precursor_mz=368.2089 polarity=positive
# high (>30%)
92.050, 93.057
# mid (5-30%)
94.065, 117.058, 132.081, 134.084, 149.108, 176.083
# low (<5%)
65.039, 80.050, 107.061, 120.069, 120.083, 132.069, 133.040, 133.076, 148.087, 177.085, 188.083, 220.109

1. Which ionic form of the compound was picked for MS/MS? [M+H]+
2. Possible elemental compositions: C17H34FNO2S2 (+0.3 ppm), C14H31Cl2N7 (-0.5 ppm), C20H25N5O2 (+2.2 ppm), C15H23F2N9 (-7.7 ppm); 34 CHNOPSFCl formulas within 10 ppm
3. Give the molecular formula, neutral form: C20H25N5O2
4. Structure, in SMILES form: N(Cc1ccnc(N2CCOCC2)c1)C(=O)N(Cc1ccccn1)C1CC1
5. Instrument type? Bruker timsTOF Pro 2
6. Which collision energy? 60 eV
7. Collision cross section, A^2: 192.4
